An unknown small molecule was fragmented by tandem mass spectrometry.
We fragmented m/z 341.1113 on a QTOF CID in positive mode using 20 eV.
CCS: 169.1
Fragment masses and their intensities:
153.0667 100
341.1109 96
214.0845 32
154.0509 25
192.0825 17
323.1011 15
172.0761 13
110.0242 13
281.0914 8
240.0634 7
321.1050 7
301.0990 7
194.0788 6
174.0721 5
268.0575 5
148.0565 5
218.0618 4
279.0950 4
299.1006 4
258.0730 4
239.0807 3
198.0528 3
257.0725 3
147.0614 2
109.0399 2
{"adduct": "[M+H]+", "precursor_ion": "C16H16F3N2O3+", "fragments": "323.1011 C16H14F3N2O2+; 321.1050 C16H15F2N2O3+; 281.0914 C16H13N2O3+; 240.0634 C12H9F3NO+; 214.0845 C11H11F3N+; 172.0761 C11H10NO+; 154.0509 C7H8NO3+; 110.0242 C5H4NO2+", "formula": "C16H15F3N2O3", "name": "4-(5-methyl-1,2-oxazole-3-carbonyl)-2-[2-(trifluoromethyl)phenyl]morpholine", "smiles": "c1cccc(C(F)(F)F)c1C1CN(C(=O)c2cc(C)on2)CCO1"}
